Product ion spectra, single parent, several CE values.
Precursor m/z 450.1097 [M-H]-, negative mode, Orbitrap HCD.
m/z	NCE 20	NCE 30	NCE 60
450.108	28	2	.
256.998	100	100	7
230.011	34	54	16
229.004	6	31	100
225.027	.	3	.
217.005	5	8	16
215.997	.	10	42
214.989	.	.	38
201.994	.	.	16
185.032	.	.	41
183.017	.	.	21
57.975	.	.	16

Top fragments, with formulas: 229.004 C9H4F3N2S-; 217.005 C8H4F3N2S-; 214.989 C8H2F3N2S-; 201.994 C8H3F3NS-; 185.032 C8H4F3N2-; 57.975 CNS-. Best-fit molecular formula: C21H20F3N3O3S. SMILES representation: c1c2c(cc(OC)c1OC)CCN(C(=O)CSc1nc(C)cc(C(F)(F)F)c1C#N)C2.
